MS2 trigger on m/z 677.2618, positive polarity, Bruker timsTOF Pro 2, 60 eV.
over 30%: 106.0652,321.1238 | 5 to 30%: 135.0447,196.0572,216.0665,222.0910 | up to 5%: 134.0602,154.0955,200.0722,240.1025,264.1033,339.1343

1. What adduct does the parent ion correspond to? [2M+H]+
2. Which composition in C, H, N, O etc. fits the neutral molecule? C19H18N2O4
3. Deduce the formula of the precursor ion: C38H37N4O8+
4. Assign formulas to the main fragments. 321.1238 C19H17N2O3+, 216.0665 C12H10NO3+, 135.0447 C8H7O2+, 106.0652 C7H8N+
5. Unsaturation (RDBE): 12
6. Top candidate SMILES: O=C(O)c1ccc(CNC(=O)C2CC(=O)N(c3ccccc3)C2)cc1
7. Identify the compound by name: 4-{[(5-oxo-1-phenylpyrrolidin-3-yl)formamido]methyl}benzoic acid
